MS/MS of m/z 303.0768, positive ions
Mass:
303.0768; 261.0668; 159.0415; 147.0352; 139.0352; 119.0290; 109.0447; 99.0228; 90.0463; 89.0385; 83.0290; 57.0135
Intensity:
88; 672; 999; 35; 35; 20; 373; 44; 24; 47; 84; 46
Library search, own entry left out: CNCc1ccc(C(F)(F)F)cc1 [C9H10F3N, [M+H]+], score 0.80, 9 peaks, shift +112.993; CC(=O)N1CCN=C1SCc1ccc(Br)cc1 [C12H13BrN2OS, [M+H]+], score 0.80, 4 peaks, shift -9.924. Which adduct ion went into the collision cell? [M+H]+. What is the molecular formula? C13H13F3N2OS. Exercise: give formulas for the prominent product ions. 261.0668 C11H12F3N2S+, 159.0415 C8H6F3+, 109.0447 C7H6F+. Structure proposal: CC(=O)N1CCN=C1SCc1cccc(C(F)(F)F)c1. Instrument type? Orbitrap ID-X, MSn scans merged into one pseudo-MS2. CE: merged NCE 20/30/40/60.
